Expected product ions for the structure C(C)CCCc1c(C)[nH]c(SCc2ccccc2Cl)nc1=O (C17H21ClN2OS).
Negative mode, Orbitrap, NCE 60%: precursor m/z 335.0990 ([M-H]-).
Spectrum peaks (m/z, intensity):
|Product m/z|Height|
|:---|:---|
|41.9981|410|
|57.9752|919|
|167.0278|999|
|209.0713|110|
|301.1107|101|
